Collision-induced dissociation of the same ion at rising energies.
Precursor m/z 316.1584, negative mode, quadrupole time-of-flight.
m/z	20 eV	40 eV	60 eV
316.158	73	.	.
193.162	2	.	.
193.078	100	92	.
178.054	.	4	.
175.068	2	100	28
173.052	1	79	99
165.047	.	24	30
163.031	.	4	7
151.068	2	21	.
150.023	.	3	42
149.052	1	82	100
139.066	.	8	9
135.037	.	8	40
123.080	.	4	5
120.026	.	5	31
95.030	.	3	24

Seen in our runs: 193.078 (C10H10FN2O-) tops the low-energy scan, 149.052 (C8H6FN2-) tops the high-energy scan.
Ion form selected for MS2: [M-H]-
For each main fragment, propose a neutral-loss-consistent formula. 193.078 C10H10FN2O-, 175.068 C10H8FN2-, 173.052 C10H6FN2-, 165.047 C8H6FN2O-, 151.068 C8H8FN2-, 149.052 C8H6FN2-, 135.037 C7H4FN2-, 120.026 C7H3FN-
Which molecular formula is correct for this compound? C16H20FN5O
In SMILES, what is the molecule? CC(C)c1nc(CN2CCC(=O)N(C)c3cc(F)ccc32)n[nH]1
